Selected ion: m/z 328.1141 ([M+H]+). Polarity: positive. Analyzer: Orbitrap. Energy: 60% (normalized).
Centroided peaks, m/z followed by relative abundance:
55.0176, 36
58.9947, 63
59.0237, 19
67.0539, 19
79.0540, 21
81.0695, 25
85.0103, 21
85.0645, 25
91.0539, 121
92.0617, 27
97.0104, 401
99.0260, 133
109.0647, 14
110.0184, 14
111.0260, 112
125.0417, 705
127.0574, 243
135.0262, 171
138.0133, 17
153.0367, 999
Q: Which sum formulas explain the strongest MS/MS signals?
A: 153.0367 C8H9OS+, 135.0262 C8H7S+, 127.0574 C7H11S+, 125.0417 C7H9S+, 97.0104 C5H5S+
Q: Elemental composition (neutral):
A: C14H21N3O2S2
Q: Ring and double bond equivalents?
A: 6
Q: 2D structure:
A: CCc1c(C(=O)NNC(=S)NCC2CCCO2)csc1C
